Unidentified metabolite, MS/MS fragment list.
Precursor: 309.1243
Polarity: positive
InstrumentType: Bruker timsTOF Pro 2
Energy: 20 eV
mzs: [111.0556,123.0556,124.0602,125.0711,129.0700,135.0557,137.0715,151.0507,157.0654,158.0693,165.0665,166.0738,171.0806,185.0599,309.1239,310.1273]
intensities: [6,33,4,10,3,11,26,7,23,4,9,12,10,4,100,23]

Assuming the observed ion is [M+H]+, M is 309.1243 - 1.0073 = 308.1170 Da.
Of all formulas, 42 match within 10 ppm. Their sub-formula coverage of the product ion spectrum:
C15H17FN2O4 -0.7 ppm, 88%
C18H16N2O3 +3.0 ppm, 86%
C8H14F2N8O3 +4.3 ppm, 86%
Candidate C18H16N2O3 preferred (+3.0 ppm, RDBE 12); candidates such as C15H17FN2O4 achieve the same coverage only with more heteroatom kinds.
Taking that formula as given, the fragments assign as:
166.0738 C8H10N2O2+, loss of C10H7O
165.0665 C8H9N2O2+, loss of C10H8O
157.0654 C11H9O+, loss of C7H8N2O2
151.0507 C7H7N2O2+, loss of C11H10O
137.0715 C7H9N2O+, loss of C11H8O2
135.0557 C7H7N2O+, loss of C11H10O2
125.0711 C6H9N2O+, loss of C12H8O2
123.0556 C6H7N2O+, loss of C12H10O2
111.0556 C5H7N2O+, loss of C13H10O2
Annotated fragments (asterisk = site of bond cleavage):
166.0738 *CC(=O)Nc1cccnc1OC
165.0665 *CC(=O)Nc1cccnc1OC
157.0654 *COc1ccc2ccccc2c1
151.0507 *C(=O)Nc1cccnc1OC
Hence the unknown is COc1ncccc1NC(=O)COc1ccc2ccccc2c1, corresponding to C18H16N2O3.
